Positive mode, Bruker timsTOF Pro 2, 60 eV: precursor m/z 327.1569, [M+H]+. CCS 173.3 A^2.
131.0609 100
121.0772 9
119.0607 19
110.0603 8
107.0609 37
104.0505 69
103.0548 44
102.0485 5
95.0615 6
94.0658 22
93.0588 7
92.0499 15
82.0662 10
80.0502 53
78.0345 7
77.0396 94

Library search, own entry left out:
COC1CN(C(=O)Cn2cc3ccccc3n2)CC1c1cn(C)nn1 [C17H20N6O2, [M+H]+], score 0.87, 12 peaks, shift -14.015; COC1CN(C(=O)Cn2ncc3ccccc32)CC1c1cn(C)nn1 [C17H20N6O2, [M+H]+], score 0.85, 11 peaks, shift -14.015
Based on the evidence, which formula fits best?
C16H18N6O2
Key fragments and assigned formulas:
131.0609 C8H7N2+; 80.0502 C5H6N+; 77.0396 C6H5+
Does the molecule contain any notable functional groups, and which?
amide, methoxy, benzene ring, pyrrolidine, pyrazole
Structure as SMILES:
COC1CN(C(=O)Cn2cc3ccccc3n2)CC1c1c[nH]nn1
